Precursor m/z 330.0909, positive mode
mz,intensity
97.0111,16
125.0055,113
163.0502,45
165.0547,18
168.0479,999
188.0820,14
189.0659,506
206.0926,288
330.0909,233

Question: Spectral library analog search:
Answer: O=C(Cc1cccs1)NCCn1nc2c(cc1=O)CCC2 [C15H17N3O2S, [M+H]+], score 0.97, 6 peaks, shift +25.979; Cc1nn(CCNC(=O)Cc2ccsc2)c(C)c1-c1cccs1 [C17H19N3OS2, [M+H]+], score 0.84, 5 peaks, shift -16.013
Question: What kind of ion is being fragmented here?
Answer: [M+H]+
Question: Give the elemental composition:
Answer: C16H15N3O3S
Question: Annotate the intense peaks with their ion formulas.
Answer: 206.0926 C10H12N3O2+; 189.0659 C10H9N2O2+; 168.0479 C8H10NOS+; 163.0502 C8H7N2O2+; 125.0055 C6H5OS+
Question: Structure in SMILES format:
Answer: O=C(Cc1cccs1)NCCn1nc(-c2ccco2)ccc1=O
Question: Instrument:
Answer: Orbitrap ID-X
Question: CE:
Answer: NCE 20
